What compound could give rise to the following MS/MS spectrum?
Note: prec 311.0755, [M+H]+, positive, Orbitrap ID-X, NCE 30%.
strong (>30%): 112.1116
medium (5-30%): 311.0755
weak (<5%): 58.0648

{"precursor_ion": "C14H20BrN2O+", "formula": "C14H19BrN2O", "smiles": "O=C(CN1CCCCCC1)Nc1ccc(Br)cc1", "name": "2-(azepan-1-yl)-N-(4-bromophenyl)acetamide"}
